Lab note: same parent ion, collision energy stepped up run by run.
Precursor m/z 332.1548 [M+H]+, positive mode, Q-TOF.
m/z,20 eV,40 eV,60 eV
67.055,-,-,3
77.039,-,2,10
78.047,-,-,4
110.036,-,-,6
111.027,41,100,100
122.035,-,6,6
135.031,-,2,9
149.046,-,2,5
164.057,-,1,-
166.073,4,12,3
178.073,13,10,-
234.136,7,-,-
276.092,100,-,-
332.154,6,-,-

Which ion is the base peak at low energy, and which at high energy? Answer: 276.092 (C12H14N5OS+) and 111.027 (C6H7S+), respectively.
{"fragments": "276.092 C12H14N5OS+, 178.073 C7H8N5O+, 166.073 C6H8N5O+, 111.027 C6H7S+", "formula": "C16H21N5OS", "smiles": "Cc1ccsc1CN(C)c1nc2c(cnn2C(C)(C)C)c(=O)[nH]1"}
